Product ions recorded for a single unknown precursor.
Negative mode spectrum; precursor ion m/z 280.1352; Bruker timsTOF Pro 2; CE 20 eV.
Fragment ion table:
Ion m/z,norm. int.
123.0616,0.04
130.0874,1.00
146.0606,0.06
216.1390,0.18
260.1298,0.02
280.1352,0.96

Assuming [M-H]-, what neutral mass results? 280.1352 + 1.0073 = 281.1425 Da.
17 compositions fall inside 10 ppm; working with C15H20FNO3 (-0.9 ppm; RDBE 6).
Fragment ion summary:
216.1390 C14H18NO-, loss of CHFO2
146.0606 C9H8NO-, loss of C6H11FO2
130.0874 C6H12NO2-, loss of C9H7FO
123.0616 C8H8F-, loss of C7H11NO3
Possible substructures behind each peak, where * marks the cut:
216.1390 *c1ccccc1C(C)C(=O)NC(*)C(C)CC
146.0606 *NC(=O)C(C)c1ccccc1*
130.0874 *NC(C(=O)O)C(C)CC
123.0616 *C(C)c1ccccc1F
Matched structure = (2S,3S)-2-[2-(2-fluorophenyl)propanamido]-3-methylpentanoic acid, C15H20FNO3, CCC(C)C(NC(=O)C(C)c1ccccc1F)C(=O)O
